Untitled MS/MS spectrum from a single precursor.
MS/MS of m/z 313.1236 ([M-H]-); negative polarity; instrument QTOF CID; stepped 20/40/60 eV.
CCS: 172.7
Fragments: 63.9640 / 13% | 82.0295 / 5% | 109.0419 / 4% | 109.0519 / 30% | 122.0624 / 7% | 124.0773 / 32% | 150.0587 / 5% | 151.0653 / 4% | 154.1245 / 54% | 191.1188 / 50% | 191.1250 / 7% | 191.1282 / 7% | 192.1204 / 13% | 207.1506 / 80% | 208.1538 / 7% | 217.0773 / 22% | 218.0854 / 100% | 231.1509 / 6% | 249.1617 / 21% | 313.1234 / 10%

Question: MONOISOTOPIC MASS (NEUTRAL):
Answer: 314.1300
Question: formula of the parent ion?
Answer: C14H21N2O4S-
Question: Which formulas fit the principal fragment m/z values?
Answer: 218.0854 C9H16NO3S-; 154.1245 C9H16NO-; 124.0773 C7H10NO-
Question: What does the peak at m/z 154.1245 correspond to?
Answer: C9H16NO-
Question: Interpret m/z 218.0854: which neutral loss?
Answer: C5H5NO
Question: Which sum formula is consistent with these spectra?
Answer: C14H22N2O4S
Question: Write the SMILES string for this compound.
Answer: Cc1cc(CS(=O)(=O)C(C)C(=O)NC2CCCCC2)no1
